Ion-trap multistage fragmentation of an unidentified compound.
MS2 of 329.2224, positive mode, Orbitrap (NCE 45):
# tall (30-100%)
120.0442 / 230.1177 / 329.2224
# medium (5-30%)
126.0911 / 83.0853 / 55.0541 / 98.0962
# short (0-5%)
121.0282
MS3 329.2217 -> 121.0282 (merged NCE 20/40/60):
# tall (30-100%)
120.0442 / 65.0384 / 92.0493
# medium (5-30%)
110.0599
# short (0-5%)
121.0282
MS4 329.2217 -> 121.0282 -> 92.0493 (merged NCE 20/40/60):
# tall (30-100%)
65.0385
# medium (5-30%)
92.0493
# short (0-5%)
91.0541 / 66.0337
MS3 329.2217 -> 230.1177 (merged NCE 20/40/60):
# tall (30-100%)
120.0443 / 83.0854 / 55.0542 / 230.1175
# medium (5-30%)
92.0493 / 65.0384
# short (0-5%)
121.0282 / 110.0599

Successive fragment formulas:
C20H29N2O2+ -(C6H13N)-> C14H16NO2+
What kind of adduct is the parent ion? [M+H]+
Give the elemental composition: C20H28N2O2
Candidate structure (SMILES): O=C(Nc1ccc(C(=O)N2CCCCCC2)cc1)C1CCCCC1
